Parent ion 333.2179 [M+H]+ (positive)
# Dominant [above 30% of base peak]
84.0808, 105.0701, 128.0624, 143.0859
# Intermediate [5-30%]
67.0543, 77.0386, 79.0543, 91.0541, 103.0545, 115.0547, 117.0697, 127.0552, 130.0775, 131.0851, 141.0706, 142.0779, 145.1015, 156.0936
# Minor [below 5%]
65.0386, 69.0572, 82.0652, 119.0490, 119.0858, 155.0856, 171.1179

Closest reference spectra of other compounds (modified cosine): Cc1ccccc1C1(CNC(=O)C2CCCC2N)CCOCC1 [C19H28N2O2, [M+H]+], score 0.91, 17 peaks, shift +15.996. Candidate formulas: C19H28N2O3 (+1.9 ppm), C17H30F2N2S (+2.5 ppm), C18H33ClO3 (-3.6 ppm), C14H26F2N6O (-9.0 ppm), C17H27F3N2O (+9.3 ppm); 19 CHNOPSFCl formulas within 10 ppm. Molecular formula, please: C19H28N2O3. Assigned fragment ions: 143.0859 C11H11+; 142.0779 C11H10+; 141.0706 C11H9+; 130.0775 C10H10+; 128.0624 C10H8+; 105.0701 C8H9+; 84.0808 C5H10N+; 67.0543 C5H7+. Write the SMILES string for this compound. Cc1ccc(C2(CNC(=O)NCC3(O)CCC3)CCOCC2)cc1. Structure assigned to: 3-[(1-hydroxycyclobutyl)methyl]-1-{[4-(4-methylphenyl)oxan-4-yl]methyl}urea. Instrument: Bruker timsTOF Pro 2. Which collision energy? 60 eV. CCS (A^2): 178.9.
